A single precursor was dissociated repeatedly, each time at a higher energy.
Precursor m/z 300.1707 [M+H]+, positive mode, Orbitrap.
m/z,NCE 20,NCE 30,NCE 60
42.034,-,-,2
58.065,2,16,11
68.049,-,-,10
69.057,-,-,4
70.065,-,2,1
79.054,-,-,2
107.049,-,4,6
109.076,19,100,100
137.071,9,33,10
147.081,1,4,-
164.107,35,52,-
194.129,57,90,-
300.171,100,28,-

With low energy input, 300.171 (C17H22N3O2+) is the prominent product ion; with high energy input, 109.076 (C6H9N2+) is.
fragments	194.129 C10H16N3O+, 164.107 C10H14NO+, 137.071 C7H9N2O+, 109.076 C6H9N2+, 68.049 C4H6N+, 58.065 C3H8N+
formula	C17H21N3O2
smiles	C(C(=O)N1Cc2ccccc2OC(C)C1)c1c(C)n[nH]c1C
